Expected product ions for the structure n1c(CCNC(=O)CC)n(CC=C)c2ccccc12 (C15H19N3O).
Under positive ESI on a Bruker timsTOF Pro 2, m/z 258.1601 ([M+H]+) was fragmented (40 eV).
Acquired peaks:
131.061/18 C8H7N2+; 143.061/13 C9H7N2+; 144.069/64 C9H8N2+; 157.077/35 C10H9N2+; 169.077/23 C11H9N2+; 170.084/17 C11H10N2+; 173.108/25 C11H13N2+; 185.108/100 C12H13N2+
Collision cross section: 158.8
